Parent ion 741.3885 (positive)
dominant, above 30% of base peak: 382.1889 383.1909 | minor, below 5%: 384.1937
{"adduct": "[2M+Na]+", "neutral_mass": "359.1998", "formula": "C23H25N3O", "instrument": "Bruker timsTOF Pro 2", "collision_energy": "40 eV", "ccs": "276.9"}
